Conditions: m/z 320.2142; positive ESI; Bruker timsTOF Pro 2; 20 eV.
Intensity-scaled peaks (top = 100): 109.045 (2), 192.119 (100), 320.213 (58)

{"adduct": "[M+H]+", "neutral_mass": "319.2060", "candidate_formulas": "C20H30ClN (+0.8 ppm), C16H31FNO2P (-2.3 ppm), C18H26FN3O (+2.9 ppm), C21H25N3 (+6.5 ppm), C17H34ClNS (-9.8 ppm); 14 CHNOPSFCl formulas within 10 ppm", "formula": "C18H26FN3O", "smiles": "NC1CCN(C(=O)C2CCCCN2Cc2ccc(F)cc2)CC1", "name": "1-{1-[(4-fluorophenyl)methyl]piperidine-2-carbonyl}piperidin-4-amine"}
